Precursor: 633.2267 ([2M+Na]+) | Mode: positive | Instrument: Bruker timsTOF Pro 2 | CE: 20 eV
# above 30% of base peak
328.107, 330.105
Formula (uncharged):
C17H20ClNO2
Note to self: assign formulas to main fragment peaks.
328.107 C17H20ClNNaO2+
